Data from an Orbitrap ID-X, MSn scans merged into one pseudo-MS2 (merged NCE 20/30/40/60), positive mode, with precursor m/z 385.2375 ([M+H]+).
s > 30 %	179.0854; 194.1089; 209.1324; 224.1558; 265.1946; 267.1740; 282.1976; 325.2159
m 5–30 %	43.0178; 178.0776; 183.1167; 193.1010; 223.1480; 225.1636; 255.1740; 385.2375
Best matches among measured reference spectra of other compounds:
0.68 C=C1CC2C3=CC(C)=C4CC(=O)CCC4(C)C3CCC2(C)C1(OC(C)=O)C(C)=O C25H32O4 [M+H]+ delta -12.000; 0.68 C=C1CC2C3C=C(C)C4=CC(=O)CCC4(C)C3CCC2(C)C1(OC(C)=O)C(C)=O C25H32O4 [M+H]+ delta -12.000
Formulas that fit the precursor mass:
C16H34ClFN4O3 (-0.3 ppm), C24H32O4 (+0.4 ppm), C21H33FO5 (-2.5 ppm), C19H32F4O3 (+3.8 ppm), C14H34Cl2N8 (+4.9 ppm); 24 CHNOPSFCl formulas within 5 ppm
Formula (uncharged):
C24H32O4
What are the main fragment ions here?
325.2159 C22H29O2+; 282.1976 C20H26O+; 267.1740 C19H23O+; 265.1946 C20H25+; 225.1636 C17H21+; 224.1558 C17H20+; 209.1324 C16H17+; 194.1089 C15H14+
What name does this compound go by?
Megestrol acetate
What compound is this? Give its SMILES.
CC(=O)OC1(C(C)=O)CCC2C3C=C(C)C4=CC(=O)CCC4(C)C3CCC21C
